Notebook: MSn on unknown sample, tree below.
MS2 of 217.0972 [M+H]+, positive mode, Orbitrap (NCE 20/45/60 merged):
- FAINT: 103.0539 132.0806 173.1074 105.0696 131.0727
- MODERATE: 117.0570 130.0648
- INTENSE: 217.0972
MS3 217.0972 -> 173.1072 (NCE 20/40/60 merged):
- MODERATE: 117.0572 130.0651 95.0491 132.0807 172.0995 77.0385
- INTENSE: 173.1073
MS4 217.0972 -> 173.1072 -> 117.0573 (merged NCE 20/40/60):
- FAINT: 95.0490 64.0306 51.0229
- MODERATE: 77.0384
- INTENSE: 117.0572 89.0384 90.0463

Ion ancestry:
C12H13N2O2+ -(CO2)-> C11H13N2+
{"formula": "C12H12N2O2", "smiles": "Cc1cc(C)n(-c2ccc(C(=O)O)cc2)n1"}
